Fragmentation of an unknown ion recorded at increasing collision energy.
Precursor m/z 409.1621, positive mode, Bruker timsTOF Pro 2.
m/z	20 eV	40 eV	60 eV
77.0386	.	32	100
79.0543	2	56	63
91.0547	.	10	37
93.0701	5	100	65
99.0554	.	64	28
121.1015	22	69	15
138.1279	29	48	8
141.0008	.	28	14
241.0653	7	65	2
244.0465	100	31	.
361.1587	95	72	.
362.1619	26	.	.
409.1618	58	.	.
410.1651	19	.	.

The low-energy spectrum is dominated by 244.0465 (C10H14NO2S2+), the high-energy spectrum by 77.0386 (C6H5+).
Ion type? [M+H]+. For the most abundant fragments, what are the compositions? 361.1587 C19H25N2O3S+, 244.0465 C10H14NO2S2+, 141.0008 C6H5O2S+, 138.1279 C9H16N+, 121.1015 C9H13+, 93.0701 C7H9+, 91.0547 C7H7+, 79.0543 C6H7+. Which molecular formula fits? C20H28N2O3S2. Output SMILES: CSCCC(NS(=O)(=O)c1ccccc1)C(=O)NCC1CC2CC1C1CC21. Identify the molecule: 2-benzenesulfonamido-4-(methylsulfanyl)-N-({tricyclo[3.2.1.0,2,4]octan-6-yl}methyl)butanamide.
